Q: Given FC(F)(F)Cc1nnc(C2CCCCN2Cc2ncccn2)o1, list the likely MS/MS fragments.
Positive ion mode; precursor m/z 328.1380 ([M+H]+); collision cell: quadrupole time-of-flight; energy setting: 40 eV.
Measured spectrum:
83.0730 62 C5H9N+
96.0820 21 C6H10N+
147.0926 27
148.0871 98 C8H10N3+
176.1188 999
